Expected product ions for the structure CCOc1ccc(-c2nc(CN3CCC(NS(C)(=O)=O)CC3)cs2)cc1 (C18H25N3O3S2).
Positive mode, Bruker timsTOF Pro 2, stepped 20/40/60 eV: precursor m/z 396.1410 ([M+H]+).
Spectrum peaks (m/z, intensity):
218.0639:1.000 [C12H12NOS+] 396.1421:0.668 [C18H26N3O3S2+] 148.0762:0.262 120.0449:0.128 70.9954:0.127 190.0325:0.099 [C10H8NOS+] 220.0630:0.070 163.0217:0.057
CCS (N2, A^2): 202.9
